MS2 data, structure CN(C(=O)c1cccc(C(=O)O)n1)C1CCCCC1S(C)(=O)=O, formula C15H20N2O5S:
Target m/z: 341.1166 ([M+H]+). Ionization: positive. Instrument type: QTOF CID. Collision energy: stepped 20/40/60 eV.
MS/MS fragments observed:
[
• 341.117(1.000) C15H21N2O5S+
• 181.062(0.656) C8H9N2O3+
• 135.056(0.442) C7H7N2O+
• 163.051(0.358) C8H7N2O2+
• 122.025(0.169) C6H4NO2+
• 81.071(0.165) C6H9+
• 261.124(0.131) C14H17N2O3+
• 94.030(0.069) C5H4NO+
• 104.014(0.066) C6H2NO+
• 81.002(0.051) CH5O2S+
• 79.056(0.048) C6H7+
• 233.129(0.045) C13H17N2O2+
• 119.062(0.038)
• 78.035(0.028) C5H4N+
• 161.064(0.027) C7H13O2S+
• 92.050(0.021) C6H6N+
]
CCS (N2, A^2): 172.6
